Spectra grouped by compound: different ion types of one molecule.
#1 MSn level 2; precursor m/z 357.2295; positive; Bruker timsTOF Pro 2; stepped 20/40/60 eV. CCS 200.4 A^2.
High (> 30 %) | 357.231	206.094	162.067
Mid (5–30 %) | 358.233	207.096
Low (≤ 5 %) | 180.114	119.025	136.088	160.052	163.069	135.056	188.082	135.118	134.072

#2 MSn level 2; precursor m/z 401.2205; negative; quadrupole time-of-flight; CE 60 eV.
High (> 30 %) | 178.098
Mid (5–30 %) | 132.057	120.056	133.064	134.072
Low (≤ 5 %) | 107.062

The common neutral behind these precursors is 356.2222 from 357.2295 as [M+H]+, 356.2223 from 401.2205 as [M+HCOO]-.
Give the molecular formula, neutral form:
C20H28N4O2
Fragmentation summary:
from the [M+HCOO]- precursor, 178.098 C9H12N3O-; 134.072 C7H8N3-; 132.057 C7H6N3-; 120.056 C6H6N3-
Suggested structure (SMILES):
C12CC3CC(C1)CC(NC(=O)Nc1ccc(N4CCOCC4)nc1)(C2)C3
